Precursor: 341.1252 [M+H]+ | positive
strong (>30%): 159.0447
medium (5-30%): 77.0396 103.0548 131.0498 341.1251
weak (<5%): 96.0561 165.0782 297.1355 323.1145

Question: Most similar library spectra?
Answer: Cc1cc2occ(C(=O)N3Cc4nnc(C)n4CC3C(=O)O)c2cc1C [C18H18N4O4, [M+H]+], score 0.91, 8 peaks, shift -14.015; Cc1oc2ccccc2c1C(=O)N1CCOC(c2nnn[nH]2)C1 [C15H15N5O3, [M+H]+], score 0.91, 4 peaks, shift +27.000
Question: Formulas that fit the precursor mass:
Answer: C17H16N4O4 (+2.3 ppm), C14H23ClF2N2OS (-2.5 ppm), C15H21FN4S2 (-3.7 ppm), C8H15F3N10S (+7.4 ppm); 70 CHNOPSFCl formulas within 10 ppm
Question: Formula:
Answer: C17H16N4O4
Question: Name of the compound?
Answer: 3-methyl-7-(7-methyl-1-benzofuran-3-carbonyl)-5H,6H,7H,8H-[1,2,4]triazolo[4,3-a]pyrazine-6-carboxylic acid
Question: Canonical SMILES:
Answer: Cc1cccc2c(C(=O)N3Cc4nnc(C)n4CC3C(=O)O)coc12
Question: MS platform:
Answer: Bruker timsTOF Pro 2
Question: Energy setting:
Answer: stepped 20/40/60 eV
Question: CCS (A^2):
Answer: 181.3
